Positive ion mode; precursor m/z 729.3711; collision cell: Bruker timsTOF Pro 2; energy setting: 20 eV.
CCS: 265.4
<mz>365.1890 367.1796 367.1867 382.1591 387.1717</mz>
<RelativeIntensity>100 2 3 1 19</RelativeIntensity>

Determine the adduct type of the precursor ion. [2M+H]+
Provide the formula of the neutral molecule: C19H28N2O3S
Assign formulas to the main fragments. 365.1890 C19H29N2O3S+
